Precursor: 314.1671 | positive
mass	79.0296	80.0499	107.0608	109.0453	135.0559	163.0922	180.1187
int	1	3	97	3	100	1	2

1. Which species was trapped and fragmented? [M+H]+
2. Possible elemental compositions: C18H20FN3O (+2.5 ppm), C11H28N3O3PS (+3.0 ppm), C12H25ClFN3O3 (+9.5 ppm); 27 CHNOPSFCl formulas within 10 ppm
3. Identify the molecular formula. C18H20FN3O
4. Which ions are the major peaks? 135.0559 C7H7N2O+, 107.0608 C6H7N2+, 80.0499 C5H6N+
5. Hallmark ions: 109.0453 = fluorobenzyl
6. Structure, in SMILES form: O=C(CCc1ccncn1)N1CCCCC1c1ccc(F)cc1
7. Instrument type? Bruker timsTOF Pro 2
8. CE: 40 eV
9. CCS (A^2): 175.8
